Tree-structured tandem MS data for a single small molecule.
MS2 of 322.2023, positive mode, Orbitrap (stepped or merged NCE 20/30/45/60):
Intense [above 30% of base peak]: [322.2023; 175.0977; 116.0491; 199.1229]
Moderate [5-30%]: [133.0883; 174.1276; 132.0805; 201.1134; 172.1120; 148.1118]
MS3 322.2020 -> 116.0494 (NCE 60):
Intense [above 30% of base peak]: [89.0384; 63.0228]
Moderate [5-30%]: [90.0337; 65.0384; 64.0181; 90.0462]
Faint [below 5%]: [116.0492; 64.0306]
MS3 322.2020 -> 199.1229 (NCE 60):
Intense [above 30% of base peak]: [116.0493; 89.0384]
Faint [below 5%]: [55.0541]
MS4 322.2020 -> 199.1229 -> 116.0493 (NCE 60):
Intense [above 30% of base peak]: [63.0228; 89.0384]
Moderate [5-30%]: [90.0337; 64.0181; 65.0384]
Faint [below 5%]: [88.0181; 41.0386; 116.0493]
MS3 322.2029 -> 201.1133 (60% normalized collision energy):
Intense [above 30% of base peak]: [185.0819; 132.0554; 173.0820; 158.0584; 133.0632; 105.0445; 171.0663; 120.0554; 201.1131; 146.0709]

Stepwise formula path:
C19H24N5+ -(C11H18N4)-> C8H6N+
C19H24N5+ -(C8H11N)-> C11H13N4+
Adduct: [M+H]+
Formula: C19H23N5
Smiles: Cc1cccc(N2CCN(c3nc4cccnc4n3C)CC2)c1C
